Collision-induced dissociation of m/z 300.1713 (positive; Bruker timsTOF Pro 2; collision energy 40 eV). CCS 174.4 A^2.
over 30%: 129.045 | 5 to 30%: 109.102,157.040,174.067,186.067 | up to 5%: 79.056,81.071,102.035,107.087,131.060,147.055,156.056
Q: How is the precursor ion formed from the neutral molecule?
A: [M+H]+
Q: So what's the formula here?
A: C17H21N3O2
Q: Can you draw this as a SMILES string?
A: CC1(C)CC(CNC(=O)c2ccc3cccnc3n2)CCO1
